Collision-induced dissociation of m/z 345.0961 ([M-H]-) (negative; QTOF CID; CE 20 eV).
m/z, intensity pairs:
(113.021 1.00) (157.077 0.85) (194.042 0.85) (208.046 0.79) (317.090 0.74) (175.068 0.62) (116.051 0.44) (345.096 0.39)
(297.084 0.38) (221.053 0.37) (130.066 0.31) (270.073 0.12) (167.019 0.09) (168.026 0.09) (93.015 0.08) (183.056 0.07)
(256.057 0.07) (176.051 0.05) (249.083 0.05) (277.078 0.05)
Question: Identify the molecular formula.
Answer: C17H13F3N4O
Question: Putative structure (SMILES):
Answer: c1(Cn2nnc(NC(=O)c3cc(F)cc(F)c3)c2C)ccccc1F
